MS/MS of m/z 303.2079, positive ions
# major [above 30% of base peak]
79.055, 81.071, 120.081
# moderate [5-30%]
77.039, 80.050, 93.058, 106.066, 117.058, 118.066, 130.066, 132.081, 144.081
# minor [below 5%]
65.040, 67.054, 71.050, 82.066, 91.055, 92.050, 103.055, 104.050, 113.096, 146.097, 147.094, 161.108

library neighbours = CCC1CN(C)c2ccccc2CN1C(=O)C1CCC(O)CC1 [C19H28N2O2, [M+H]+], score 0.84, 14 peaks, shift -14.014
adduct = [M+H]+
neutral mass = 302.1994
formula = C18H26N2O2
fragments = 120.081 C8H10N+, 81.071 C6H9+, 79.055 C6H7+
smiles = COCC1(C(=O)N2CCC(c3ccncc3)CC2)CCCC1
name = 4-{1-[1-(methoxymethyl)cyclopentanecarbonyl]piperidin-4-yl}pyridine
instrument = Bruker timsTOF Pro 2
collision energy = 60 eV
